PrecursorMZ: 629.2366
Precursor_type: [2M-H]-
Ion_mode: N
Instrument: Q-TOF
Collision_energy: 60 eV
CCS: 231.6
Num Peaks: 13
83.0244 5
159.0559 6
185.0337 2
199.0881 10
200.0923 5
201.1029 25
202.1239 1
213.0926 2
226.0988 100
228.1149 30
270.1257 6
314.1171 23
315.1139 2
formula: C16H17N3O4
fragments: 270.1257 C15H16N3O2-, 228.1149 C13H14N3O-, 226.0988 C13H12N3O-, 159.0559 C9H7N2O-, 83.0244 C3H3N2O-
smiles: c1ccc(C(=O)N2CCCCC2C(=O)O)cc1-c1noc(C)n1
name: (2R)-1-[3-(5-methyl-1,2,4-oxadiazol-3-yl)benzoyl]piperidine-2-carboxylic acid
